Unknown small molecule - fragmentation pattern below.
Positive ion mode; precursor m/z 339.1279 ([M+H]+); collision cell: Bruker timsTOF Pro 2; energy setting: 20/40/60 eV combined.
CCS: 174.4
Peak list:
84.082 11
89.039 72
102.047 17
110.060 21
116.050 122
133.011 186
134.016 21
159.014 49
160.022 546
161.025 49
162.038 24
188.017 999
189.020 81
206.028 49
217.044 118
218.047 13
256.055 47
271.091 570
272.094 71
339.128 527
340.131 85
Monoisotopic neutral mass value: 338.1201. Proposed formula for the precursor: C18H19N4OS+. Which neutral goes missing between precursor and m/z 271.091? C3H4N2. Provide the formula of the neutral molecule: C18H18N4OS. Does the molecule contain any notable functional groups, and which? amide, benzene ring, piperidine, pyrazole, thiazole. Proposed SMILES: O=C(c1nc(-c2ccccc2)cs1)N1CCC(n2cccn2)CC1.
